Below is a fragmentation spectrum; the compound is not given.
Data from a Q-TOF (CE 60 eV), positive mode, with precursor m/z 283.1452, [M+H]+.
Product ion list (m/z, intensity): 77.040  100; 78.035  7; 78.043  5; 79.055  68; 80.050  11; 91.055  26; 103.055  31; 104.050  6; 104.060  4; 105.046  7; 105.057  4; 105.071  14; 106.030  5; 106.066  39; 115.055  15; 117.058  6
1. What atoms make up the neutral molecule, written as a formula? C17H18N2O2
2. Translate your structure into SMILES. O=C(NC1(c2ccccc2)COC1)c1[nH]ccc1C1CC1
